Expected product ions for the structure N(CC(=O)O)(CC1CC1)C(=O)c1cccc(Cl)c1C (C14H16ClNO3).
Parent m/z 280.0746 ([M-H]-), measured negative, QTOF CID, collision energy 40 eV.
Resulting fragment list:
s, > 30 % | 98.061 [C5H8NO-]	125.016 [C7H6Cl-]	145.053 [C9H7NO-]	179.013	182.038 [C9H9ClNO-]
m, 5–30 % | 144.045 [C9H6NO-]	150.995 [C8H4ClO-]	165.011 [C9H6ClO-]	216.055
